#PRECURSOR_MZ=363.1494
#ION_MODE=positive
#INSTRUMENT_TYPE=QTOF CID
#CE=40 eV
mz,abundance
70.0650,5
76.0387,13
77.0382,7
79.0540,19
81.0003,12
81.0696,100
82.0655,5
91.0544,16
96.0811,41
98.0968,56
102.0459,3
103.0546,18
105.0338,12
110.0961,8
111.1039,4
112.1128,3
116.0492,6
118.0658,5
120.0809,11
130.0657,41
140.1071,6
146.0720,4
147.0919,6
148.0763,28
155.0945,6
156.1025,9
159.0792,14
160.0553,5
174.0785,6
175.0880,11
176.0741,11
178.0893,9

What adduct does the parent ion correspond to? [M+H]+. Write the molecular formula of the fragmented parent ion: C17H23N4O3S+. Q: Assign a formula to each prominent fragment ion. 98.0968 C6H12N+; 96.0811 C6H10N+; 81.0696 C6H9+. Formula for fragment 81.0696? C6H9+. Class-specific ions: 77.0382 = phenyl. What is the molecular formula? C17H22N4O3S. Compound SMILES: CS(=O)(=O)C1CCCCC1NC(=O)Cn1cc(-c2ccccc2)nn1.
